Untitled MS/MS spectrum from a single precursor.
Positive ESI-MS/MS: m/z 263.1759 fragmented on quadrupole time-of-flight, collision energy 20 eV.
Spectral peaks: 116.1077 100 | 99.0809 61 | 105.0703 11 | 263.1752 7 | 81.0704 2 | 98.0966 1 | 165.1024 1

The [M+H]+ assignment implies a neutral mass of 263.1759 - 1.0073 = 262.1686 Da.
Of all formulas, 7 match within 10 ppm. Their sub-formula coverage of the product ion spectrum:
C8H22N8S -0.7 ppm, 93%
C15H22N2O2 +1.9 ppm, 100%
C12H23FN2O3 -2.5 ppm, 93%
C10H23ClN6 +5.2 ppm, 93%
C8H19FN8O +7.8 ppm, 94%
Of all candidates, C15H22N2O2 explains the product ions best (+1.9 ppm, RDBE 6).
Fragment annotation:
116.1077 C6H14NO+, loss of C9H9NO
105.0703 C8H9+, loss of C7H14N2O2
99.0809 C6H11O+, loss of C9H12N2O
Fragment-to-structure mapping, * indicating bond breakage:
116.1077 *NC(C)C1CCCO1
105.0703 *Cc1ccc(C)cc1
99.0809 *C(C)C1CCCO1
Spectrum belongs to 1-[(4-methylphenyl)methyl]-3-[1-(oxolan-2-yl)ethyl]urea (C15H22N2O2); structure given as Cc1ccc(CNC(=O)NC(C)C2CCCO2)cc1.
